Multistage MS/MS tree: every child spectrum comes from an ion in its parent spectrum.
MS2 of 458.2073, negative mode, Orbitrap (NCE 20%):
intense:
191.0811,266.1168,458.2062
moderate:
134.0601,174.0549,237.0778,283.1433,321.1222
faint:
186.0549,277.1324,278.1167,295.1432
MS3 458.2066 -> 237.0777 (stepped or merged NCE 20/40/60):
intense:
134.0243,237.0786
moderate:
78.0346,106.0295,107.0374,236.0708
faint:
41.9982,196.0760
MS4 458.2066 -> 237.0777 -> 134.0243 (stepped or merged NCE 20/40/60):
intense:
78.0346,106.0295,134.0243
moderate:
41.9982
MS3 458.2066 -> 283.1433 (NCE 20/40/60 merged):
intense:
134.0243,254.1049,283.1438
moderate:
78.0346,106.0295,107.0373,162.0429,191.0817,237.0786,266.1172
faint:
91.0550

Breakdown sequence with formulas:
C27H28N3O4- -(C12H17N2O2)-> C15H11NO2- -(C8H7)-> C7H4NO2-
C27H28N3O4- -(C10H9NO2)-> C17H19N2O2-
ADDUCT	[M-H]-
FORMULA	C27H29N3O4
SMILES	CCOc1ccc(NC(=O)C(Cc2ccccc2)NC(=O)CNC(=O)c2ccc(C)cc2)cc1
